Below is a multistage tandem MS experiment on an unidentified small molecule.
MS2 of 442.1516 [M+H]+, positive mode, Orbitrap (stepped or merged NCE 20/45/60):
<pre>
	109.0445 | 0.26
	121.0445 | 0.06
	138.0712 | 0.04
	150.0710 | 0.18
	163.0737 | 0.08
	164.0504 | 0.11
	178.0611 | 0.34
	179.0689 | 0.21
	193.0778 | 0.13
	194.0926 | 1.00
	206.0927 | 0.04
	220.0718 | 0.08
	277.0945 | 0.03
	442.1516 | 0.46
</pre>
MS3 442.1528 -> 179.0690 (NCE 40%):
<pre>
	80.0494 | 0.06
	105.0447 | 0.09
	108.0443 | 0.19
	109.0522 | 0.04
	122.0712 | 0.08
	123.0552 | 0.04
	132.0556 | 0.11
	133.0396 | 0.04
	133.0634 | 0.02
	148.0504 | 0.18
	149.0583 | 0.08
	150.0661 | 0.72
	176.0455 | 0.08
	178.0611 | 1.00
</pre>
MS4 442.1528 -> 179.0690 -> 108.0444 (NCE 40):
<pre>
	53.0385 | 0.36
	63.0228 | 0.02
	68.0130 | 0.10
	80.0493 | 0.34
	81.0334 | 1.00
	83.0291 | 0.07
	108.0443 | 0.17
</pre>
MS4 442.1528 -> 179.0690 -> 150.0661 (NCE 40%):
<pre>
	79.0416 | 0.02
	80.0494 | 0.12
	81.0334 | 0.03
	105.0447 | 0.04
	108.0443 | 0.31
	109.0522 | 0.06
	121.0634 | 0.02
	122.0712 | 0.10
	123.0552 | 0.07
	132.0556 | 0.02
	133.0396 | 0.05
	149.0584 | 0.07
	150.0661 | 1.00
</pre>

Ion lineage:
C21H21FN5O5+ -(C13H12FN2O3)-> C8H9N3O2+ -(CHO)-> C7H8N3O+
- Which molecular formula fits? C21H20FN5O5
- Enter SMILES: C(=O)(CN1C(=O)NC(C)(c2ccc(F)cc2)C1=O)Nc1nc2cc(OC)c(OC)cc2[nH]1
